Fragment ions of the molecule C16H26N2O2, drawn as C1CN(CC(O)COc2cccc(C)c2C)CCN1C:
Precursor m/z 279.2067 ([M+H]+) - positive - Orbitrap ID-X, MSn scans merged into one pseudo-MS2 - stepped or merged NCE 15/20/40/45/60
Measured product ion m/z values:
42.034|6 <C2H4N+>,56.049|3 <C3H6N+>,58.065|7 <C3H8N+>,70.065|34 <C4H8N+>,97.076|2 <C5H9N2+>,98.084|5 <C5H10N2+>,105.070|4 <C8H9+>,113.107|17 <C6H13N2+>,114.091|3 <C6H12NO+>,133.101|2 <C10H13+>,139.123|4 <C8H15N2+>,157.133|9 <C8H17N2O+>,161.096|6 <C11H13O+>,279.207|100 <C16H27N2O2+>
